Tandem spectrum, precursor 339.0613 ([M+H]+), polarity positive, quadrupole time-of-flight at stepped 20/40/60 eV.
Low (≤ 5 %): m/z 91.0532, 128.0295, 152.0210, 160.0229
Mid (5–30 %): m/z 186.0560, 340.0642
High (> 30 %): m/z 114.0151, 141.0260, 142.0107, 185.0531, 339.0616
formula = C15H12F2N2O3S
smiles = c1c(F)cnc(C(=O)N2CCS(=O)(=O)c3ccccc3C2)c1F
name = 4-(3,5-difluoropyridine-2-carbonyl)-2,3,4,5-tetrahydro-1lambda6,4-benzothiazepine-1,1-dione
